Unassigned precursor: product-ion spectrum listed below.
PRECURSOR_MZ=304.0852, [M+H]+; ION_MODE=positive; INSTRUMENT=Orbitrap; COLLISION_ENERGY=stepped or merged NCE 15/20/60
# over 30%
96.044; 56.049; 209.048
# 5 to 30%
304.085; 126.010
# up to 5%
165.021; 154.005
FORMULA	C15H14ClN3O2
SMILES	N1(C(=O)Nc2ccccc2Cl)CC(Oc2ccncc2)C1
